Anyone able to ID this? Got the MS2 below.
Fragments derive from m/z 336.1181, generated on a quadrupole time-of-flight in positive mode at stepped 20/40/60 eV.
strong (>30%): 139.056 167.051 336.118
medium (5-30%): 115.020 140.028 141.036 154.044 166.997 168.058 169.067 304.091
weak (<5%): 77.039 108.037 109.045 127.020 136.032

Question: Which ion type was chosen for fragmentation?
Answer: [M+H]+
Question: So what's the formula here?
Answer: C16H18FN3O2S
Question: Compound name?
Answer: methyl 2-fluoro-4-({5H,6H,7H,8H,9H-[1,2,4]triazolo[4,3-a]azepin-3-ylsulfanyl}methyl)benzoate
Question: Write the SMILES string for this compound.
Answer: COC(=O)c1ccc(CSc2nnc3n2CCCCC3)cc1F
